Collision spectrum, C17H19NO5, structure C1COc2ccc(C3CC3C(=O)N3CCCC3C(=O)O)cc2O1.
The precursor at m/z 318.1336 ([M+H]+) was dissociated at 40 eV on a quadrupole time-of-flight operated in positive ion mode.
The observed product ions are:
strong (>30%): 131.050 [C9H7O+] 175.077 [C11H11O2+] 185.061 [C12H9O2+] 203.071 [C12H11O3+]
medium (5-30%): 103.055 [C8H7+] 119.050 [C8H7O+] 147.045 [C9H7O2+] 160.053 [C10H8O2+]
CCS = 177.7
